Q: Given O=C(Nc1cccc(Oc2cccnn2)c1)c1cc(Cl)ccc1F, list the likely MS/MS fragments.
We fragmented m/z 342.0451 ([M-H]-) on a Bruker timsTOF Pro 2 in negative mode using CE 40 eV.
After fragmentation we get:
strong (>30%): 128.9917 [C6H3ClF-] 134.0250 [C7H4NO2-]
medium (5-30%): 185.0354 184.0497 [C10H6N3O-]
weak (<5%): 158.0255 212.0464 [C11H6N3O2-] 169.0406 [C10H5N2O-]
CCS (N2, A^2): 181.3
